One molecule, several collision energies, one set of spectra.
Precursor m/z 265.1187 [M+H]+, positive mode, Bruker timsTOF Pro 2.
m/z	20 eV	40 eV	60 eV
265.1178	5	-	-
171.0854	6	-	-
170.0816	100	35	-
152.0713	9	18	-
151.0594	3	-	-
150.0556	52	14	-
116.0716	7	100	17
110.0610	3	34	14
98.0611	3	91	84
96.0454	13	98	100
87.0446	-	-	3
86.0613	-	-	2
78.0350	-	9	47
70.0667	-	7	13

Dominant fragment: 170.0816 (C8H12NO3+) at low energy, 96.0454 (C5H6NO+) at high energy.
Fragments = 170.0816 C8H12NO3+; 152.0713 C8H10NO2+; 150.0556 C8H8NO2+; 116.0716 C5H10NO2+; 110.0610 C6H8NO+; 98.0611 C5H8NO+; 96.0454 C5H6NO+; 78.0350 C5H4N+
Formula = C13H16N2O4
Smiles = O=C(O)C1CCN(C(=O)CCn2ccccc2=O)C1
